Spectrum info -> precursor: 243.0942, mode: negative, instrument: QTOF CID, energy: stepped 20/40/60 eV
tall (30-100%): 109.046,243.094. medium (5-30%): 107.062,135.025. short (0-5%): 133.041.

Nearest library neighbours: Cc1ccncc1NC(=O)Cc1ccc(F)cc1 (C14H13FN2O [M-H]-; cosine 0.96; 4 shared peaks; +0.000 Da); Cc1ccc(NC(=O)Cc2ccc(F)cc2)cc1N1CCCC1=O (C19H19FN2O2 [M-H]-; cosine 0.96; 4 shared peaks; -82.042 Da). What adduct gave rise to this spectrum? [M-H]-. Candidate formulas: C14H13FN2O (+1.2 ppm), C16H17Cl (-1.6 ppm), C7H10F2N8 (+7.5 ppm), C8H15F3N2O3 (-8.2 ppm); 13 CHNOPSFCl formulas within 10 ppm. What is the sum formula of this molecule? C14H13FN2O. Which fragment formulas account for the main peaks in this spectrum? 135.025 C8H4FO-, 109.046 C7H6F-, 107.062 C6H7N2-. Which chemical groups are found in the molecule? amide, benzene ring, pyridine, aryl fluoride. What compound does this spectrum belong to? 2-(4-fluorophenyl)-N-(2-methylpyridin-3-yl)acetamide. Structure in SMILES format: c1(CC(=O)Nc2cccnc2C)ccc(F)cc1.
